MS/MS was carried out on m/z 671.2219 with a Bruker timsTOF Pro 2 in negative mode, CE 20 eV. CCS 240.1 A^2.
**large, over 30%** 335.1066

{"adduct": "[2M-H]-", "neutral_mass": "336.1144", "formula": "C16H20N2O4S", "precursor_ion": "C32H39N4O8S2-"}
